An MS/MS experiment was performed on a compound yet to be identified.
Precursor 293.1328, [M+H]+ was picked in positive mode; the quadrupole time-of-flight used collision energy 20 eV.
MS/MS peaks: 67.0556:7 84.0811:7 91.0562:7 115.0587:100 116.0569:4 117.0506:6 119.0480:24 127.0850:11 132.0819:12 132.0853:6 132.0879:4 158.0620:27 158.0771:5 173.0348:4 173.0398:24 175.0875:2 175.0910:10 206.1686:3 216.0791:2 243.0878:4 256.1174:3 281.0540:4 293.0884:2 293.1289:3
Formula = C15H20N2O2S
Smiles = CSC1CCCC1NC(=O)NC1COc2ccccc21
